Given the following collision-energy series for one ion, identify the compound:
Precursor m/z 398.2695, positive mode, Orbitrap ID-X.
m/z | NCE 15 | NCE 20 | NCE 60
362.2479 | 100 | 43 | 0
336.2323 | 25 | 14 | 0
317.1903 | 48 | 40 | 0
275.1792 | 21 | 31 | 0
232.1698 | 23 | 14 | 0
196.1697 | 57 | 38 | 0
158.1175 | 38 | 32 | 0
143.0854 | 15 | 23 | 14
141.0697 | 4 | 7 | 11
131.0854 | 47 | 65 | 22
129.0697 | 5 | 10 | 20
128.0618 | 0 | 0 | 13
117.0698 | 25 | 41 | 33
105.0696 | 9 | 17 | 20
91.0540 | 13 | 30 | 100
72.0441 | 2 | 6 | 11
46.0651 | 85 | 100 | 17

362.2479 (C25H32NO+) dominates at low energy and 91.0540 (C7H7+) at high energy.
1. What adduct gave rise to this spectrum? [M+H-H2O]+
2. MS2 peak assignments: 362.2479 C25H32NO+, 336.2323 C23H30NO+, 317.1903 C23H25O+, 275.1792 C21H23+, 232.1698 C15H22NO+, 196.1697 C12H22NO+, 143.0854 C11H11+, 141.0697 C11H9+
3. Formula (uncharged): C25H37NO4
4. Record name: Bimatoprost
5. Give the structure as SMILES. CCNC(=O)CCCC=CCC1C(O)CC(O)C1C=CC(O)CCc1ccccc1
